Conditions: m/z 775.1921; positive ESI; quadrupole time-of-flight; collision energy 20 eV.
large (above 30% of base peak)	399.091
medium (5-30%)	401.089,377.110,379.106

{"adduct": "[2M+Na]+", "formula": "C19H21ClN2O2S"}
